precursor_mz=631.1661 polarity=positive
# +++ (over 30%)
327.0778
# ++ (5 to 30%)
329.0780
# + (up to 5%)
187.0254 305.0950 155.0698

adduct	[2M+Na]+
formula	C15H16N2O3S
smiles	CC(C)c1nc(COc2cccc3c2NC(=O)CO3)cs1
instrument	Bruker timsTOF Pro 2
collision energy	20/40/60 eV combined
ccs	241.5
